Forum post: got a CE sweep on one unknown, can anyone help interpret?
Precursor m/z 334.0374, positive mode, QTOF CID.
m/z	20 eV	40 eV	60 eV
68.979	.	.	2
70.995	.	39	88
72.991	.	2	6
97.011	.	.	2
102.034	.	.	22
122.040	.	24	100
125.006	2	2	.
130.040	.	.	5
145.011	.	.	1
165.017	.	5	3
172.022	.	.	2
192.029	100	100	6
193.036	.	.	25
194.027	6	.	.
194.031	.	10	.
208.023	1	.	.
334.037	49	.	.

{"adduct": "[M+H]+", "formula": "C16H12FNO2S2", "smiles": "O=S(=O)(Cc1csc(-c2ccccc2F)n1)c1ccccc1"}
